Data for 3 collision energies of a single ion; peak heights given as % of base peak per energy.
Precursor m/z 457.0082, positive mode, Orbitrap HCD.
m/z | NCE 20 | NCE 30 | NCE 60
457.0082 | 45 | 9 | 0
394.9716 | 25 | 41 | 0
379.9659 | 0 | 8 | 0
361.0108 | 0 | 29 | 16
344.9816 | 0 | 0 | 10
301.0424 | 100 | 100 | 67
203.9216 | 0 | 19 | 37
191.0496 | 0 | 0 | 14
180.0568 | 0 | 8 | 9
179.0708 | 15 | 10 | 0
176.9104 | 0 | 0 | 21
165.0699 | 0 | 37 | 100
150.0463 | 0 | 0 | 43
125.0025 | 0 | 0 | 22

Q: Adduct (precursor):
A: [M+H]+
Q: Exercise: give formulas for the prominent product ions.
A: 394.9716 C15H10BrClFN4O+, 203.9216 C6H4BrClN+
Q: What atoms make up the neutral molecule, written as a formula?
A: C17H15BrClFN4O3
Q: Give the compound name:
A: Selumetinib
Q: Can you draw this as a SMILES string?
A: Cn1cnc2c(F)c(Nc3ccc(Br)cc3Cl)c(C(=O)NOCCO)cc21
